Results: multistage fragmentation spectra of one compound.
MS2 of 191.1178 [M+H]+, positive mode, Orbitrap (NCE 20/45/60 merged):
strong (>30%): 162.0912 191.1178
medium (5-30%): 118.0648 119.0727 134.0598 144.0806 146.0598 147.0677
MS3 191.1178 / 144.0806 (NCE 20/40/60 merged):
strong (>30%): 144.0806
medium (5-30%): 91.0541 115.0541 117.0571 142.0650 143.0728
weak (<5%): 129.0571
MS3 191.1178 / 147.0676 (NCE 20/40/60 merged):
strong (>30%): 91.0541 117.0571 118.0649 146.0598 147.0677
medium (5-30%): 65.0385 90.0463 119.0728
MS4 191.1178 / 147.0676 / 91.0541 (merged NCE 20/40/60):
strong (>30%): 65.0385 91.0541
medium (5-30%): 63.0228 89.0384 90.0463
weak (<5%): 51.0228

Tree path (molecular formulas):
C11H15N2O+, minus CH5NO gives C10H10N+
C11H15N2O+, minus C2H6N gives C9H9NO+
{"formula": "C11H14N2O", "smiles": "c1cnc2c(c1)COC21CCNCC1", "name": "5H-Spiro[furo[3,4-b]pyridine-7,4'-piperidine]"}
